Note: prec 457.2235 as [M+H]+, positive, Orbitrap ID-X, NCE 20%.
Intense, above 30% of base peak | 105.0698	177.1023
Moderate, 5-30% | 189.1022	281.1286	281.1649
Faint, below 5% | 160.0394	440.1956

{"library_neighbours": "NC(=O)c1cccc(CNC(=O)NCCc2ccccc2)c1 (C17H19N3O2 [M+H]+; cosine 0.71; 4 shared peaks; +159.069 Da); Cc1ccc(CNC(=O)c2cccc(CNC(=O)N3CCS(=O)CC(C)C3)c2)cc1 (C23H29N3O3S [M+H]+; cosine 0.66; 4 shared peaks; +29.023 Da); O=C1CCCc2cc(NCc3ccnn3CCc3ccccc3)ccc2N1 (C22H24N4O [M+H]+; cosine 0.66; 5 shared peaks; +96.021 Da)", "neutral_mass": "456.2161", "candidate_formulas": "C27H28N4O3 (+0.2 ppm), C16H33FN6O6S (-0.9 ppm), C27H36O2S2 (+1.2 ppm); 83 CHNOPSFCl formulas within 5 ppm", "formula": "C27H28N4O3", "precursor_ion": "C27H29N4O3+", "groups": "amide, lactam, urea, benzene ring", "smiles": "Cc1ccc(CNC(=O)c2cccc(CNC(=O)Nc3ccc4c(c3)CCC(=O)N4C)c2)cc1"}
